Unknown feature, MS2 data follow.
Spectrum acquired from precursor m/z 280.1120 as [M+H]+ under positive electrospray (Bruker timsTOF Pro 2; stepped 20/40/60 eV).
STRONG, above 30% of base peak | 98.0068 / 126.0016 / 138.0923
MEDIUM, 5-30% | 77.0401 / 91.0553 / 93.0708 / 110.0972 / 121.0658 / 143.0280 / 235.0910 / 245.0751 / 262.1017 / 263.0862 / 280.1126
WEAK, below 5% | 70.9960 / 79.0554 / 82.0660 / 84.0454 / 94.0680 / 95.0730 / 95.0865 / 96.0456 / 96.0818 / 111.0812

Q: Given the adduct [M+H]+, what is the neutral mass? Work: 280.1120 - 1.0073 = 279.1047 Da.
The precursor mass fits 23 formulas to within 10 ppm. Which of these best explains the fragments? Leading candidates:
C10H18FN3O3S -2.0 ppm, 85%
C13H17N3O2S +2.1 ppm, 85%
C11H22NO3PS -3.9 ppm, 73%
Tie-break: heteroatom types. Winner C13H17N3O2S (+2.1 ppm, RDBE 7); runner-up C10H18FN3O3S needs more element kinds.
How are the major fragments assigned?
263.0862 C13H15N2O2S+, loss of ammonia (H3N)
235.0910 C12H15N2OS+, loss of formamide (or NH3 + CO) (CH3NO)
143.0280 C5H7N2OS+, loss of C8H11NO
138.0923 C8H12NO+, loss of C5H6N2OS
126.0016 C5H4NOS+, loss of C8H14N2O
98.0068 C4H4NS+, loss of C9H14N2O2
93.0708 C7H9+, loss of C6H9N3O2S
Best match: N-(2-cyclopropyl-6-oxopiperidin-3-yl)-5-methyl-1,2-thiazole-3-carboxamide (C13H17N3O2S), SMILES C1(NC(=O)c2cc(C)sn2)CCC(=O)NC1C1CC1
